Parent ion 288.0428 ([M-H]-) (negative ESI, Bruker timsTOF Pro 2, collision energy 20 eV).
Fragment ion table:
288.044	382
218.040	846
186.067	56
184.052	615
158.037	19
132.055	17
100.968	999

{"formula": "C11H10F3N3OS", "groups": "amide, thioether, benzene ring, pyrazole, trifluoromethyl", "smiles": "CC(SC(F)(F)F)C(=O)Nc1cccc2cn[nH]c12", "name": "N-(1H-indazol-7-yl)-2-[(trifluoromethyl)sulfanyl]propanamide"}
